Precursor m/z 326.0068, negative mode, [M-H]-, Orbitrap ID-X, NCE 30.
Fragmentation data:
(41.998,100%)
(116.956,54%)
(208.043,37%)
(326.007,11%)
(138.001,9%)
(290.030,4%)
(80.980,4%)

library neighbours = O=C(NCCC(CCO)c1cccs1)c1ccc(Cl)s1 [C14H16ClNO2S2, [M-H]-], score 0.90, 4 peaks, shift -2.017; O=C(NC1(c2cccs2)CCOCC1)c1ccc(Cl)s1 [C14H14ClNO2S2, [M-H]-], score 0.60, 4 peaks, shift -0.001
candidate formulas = C9H15Cl2N5S2 (-1.6 ppm), C14H5N3O7 (+4.1 ppm), C20H6FNOS (-4.1 ppm), C14H14ClNO2S2 (-4.2 ppm); 47 CHNOPSFCl formulas within 5 ppm
formula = C14H14ClNO2S2
smiles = O=C(NCC1(O)CCCc2sccc21)c1ccc(Cl)s1
